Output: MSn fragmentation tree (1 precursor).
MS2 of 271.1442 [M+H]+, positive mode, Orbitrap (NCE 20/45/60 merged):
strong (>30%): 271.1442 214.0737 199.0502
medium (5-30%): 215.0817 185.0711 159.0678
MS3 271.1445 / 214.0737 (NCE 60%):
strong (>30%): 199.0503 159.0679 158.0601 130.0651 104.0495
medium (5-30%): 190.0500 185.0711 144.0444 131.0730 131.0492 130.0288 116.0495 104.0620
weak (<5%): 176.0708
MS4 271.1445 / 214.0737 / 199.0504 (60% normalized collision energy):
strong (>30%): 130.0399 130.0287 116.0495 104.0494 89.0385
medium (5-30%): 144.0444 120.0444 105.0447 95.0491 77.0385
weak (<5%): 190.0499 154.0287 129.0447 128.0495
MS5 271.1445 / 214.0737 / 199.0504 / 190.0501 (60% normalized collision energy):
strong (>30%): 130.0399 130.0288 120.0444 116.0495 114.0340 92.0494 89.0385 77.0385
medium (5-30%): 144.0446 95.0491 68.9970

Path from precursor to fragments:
C16H19N2O2+, minus C4H9 gives C12H10N2O2+, minus CH3 gives C11H7N2O2+
1. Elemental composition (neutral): C16H18N2O2
2. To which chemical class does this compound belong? Quinolines and derivatives / Pyrroloquinolines
3. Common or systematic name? Quinolactacin A
4. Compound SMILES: CCC(C)C1NC(=O)c2c1n(C)c1ccccc1c2=O
5. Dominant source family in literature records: Trichocomaceae
